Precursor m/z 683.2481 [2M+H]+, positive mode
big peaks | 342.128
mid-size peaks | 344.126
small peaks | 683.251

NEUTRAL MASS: 341.1198
FORMULA: C18H19N3O2S
INSTRUMENT: Bruker timsTOF Pro 2
COLLISION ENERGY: 20 eV
CCS: 250.5
